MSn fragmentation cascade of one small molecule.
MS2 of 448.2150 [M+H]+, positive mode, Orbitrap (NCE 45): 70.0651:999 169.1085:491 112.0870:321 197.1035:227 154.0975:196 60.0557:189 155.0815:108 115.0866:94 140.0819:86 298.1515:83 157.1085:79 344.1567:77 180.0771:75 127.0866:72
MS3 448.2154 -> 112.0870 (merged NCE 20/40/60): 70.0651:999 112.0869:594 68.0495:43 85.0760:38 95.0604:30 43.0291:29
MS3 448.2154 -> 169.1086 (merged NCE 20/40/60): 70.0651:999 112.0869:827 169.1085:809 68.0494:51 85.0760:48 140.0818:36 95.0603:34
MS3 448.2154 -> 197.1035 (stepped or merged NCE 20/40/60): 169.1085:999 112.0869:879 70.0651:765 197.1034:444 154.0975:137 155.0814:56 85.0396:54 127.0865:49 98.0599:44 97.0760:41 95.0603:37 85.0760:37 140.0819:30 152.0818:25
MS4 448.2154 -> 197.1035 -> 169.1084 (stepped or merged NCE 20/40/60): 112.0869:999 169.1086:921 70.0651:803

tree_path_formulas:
C16H30N7O8+ -(C11H20N4O8)-> C5H10N3+
C16H30N7O8+ -(C9H17N3O7)-> C7H13N4O+
C16H30N7O8+ -(C8H17N3O6)-> C8H13N4O2+ -(CO)-> C7H13N4O+
{"formula": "C16H29N7O8", "name": "Arg-gly-glu-ser", "smiles": "C(=O)(O)C(CO)NC(=O)C(CCC(=O)O)NC(=O)CNC(=O)C(N)CCCN=C(N)N"}
